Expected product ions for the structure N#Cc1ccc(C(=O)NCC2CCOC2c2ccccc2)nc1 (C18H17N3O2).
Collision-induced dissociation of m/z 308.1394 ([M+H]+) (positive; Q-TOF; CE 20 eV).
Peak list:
(103.0304,4), (115.0554,2), (117.0709,3), (128.0633,4), (131.0250,13), (143.0865,40), (148.0515,7), (160.0514,100), (161.0974,11).
Collision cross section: 176.3
